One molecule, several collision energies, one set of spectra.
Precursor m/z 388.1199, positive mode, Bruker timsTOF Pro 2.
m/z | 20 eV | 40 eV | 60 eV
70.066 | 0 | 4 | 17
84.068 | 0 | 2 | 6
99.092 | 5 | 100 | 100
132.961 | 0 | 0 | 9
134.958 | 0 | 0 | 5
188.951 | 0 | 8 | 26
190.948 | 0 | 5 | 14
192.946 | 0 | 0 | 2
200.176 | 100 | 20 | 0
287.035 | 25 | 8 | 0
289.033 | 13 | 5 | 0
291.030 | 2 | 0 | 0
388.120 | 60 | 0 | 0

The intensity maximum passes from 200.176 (C10H22N3O+) at low energy to 99.092 (C5H11N2+) at high energy.
1. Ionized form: [M+H]+
2. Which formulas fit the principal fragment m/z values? 287.035 C12H13Cl2N2O2+, 200.176 C10H22N3O+, 188.951 C7H3Cl2O2+, 99.092 C5H11N2+, 70.066 C4H8N+
3. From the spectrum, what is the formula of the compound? C17H23Cl2N3O3
4. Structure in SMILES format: C(C)C(C)NC(=O)CN1CCN(C(=O)c2c(O)cc(Cl)cc2Cl)CC1
